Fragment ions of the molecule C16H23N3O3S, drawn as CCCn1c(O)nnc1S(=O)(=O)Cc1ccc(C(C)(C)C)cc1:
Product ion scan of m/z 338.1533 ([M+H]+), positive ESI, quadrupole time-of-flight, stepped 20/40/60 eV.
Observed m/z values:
strong (>30%): 147.1173 [C11H15+] 274.1916 132.0937 [C10H12+] 117.0701 [C9H9+]
medium (5-30%): 176.0822 232.1446 119.0858 [C9H11+] 105.0702 98.0353 [C3H4N3O+] 91.0543 [C7H7+]
weak (<5%): 131.0863 [C10H11+] 107.0852
Ion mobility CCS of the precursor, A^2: 177.8
